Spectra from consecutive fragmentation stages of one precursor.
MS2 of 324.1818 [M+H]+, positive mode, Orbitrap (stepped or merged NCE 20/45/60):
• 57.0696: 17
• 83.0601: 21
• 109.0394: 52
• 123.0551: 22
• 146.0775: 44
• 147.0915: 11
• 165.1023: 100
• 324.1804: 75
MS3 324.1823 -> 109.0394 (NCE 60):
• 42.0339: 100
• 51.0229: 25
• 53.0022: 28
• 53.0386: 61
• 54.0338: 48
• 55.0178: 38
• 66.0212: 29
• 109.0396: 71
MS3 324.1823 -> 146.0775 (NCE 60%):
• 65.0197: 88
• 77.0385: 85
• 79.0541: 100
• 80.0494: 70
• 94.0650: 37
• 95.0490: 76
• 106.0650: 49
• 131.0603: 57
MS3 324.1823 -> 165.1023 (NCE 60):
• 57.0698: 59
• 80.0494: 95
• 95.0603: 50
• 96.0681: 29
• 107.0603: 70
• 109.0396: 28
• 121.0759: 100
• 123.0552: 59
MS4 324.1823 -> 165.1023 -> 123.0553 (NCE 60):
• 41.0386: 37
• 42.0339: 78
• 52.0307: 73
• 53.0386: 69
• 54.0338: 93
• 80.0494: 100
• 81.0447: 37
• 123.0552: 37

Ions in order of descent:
C18H22N5O+ -(C13H17N3)-> C5H5N2O+
C18H22N5O+ -(C9H9N3)-> C9H13N2O+ -(C3H6)-> C6H7N2O+
Molecular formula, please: C18H21N5O
Top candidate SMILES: Cn1cc(C(=O)Nc2cccc(-c3cn[nH]c3)c2)c(C(C)(C)C)n1
